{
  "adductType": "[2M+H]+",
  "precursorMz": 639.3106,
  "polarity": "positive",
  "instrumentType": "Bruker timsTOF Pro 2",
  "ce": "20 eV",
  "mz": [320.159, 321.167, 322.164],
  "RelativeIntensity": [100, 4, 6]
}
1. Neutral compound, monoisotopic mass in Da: 319.1508
2. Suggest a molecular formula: C14H20F3N3O2
3. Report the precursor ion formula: C28H41F6N6O4+
4. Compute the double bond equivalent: 5
